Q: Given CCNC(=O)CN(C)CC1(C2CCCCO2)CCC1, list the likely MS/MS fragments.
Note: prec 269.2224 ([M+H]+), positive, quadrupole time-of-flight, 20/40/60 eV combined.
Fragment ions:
69.0705: 9 (C5H9+) / 77.0392: 5 (C6H5+) / 79.0546: 4 (C6H7+) / 93.0704: 5 (C7H9+) / 97.0651: 3 (C6H9O+) / 107.0860: 4 (C8H11+) / 117.1026: 18 (C5H13N2O+) / 129.1027: 11 (C6H13N2O+) / 135.1171: 8 (C10H15+) / 153.1276: 24 (C10H17O+) / 196.1700: 5 (C12H22NO+) / 269.2224: 100 (C15H29N2O2+)
CCS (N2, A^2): 165.3
